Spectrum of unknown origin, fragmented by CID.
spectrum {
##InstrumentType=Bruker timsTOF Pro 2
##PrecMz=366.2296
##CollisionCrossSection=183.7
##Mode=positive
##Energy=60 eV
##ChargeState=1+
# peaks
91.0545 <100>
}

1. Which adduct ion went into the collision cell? [M+H]+
2. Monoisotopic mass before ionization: 365.2216
3. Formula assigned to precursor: C21H28N5O+
4. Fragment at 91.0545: C7H7+
5. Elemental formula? C21H27N5O
6. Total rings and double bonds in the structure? 11
7. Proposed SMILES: c1ccccc1Cn1cc(CNC2CCCOC2c2nccn2CC)cn1
8. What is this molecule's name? (2S,3S)-N-[(1-benzyl-1H-pyrazol-4-yl)methyl]-2-(1-ethyl-1H-imidazol-2-yl)oxan-3-amine
